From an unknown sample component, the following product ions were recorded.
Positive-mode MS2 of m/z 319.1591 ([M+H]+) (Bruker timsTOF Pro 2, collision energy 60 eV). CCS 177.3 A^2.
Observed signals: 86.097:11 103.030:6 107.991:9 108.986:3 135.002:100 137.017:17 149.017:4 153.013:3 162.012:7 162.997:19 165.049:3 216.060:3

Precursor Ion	C16H23N4OS+
Formula	C16H22N4OS
Groups	amide, tertiary amine, pyridine, piperidine, thiazole
Smiles	CC(C)(CNC(=O)c1nc2cccnc2s1)N1CCCCC1
